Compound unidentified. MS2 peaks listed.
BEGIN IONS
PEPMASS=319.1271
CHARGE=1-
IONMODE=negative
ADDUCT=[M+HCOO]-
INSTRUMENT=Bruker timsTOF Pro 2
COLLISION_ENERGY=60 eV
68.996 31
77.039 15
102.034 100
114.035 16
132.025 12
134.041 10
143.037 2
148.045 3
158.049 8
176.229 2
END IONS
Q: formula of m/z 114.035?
C8H4N-
What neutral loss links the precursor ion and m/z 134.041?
C6H13F2NO3
Molecular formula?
C13H17F3N2O
Detected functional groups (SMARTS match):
urea; benzene ring; trifluoromethyl
Compound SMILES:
CCC(C)NC(=O)NC(c1ccccc1)C(F)(F)F
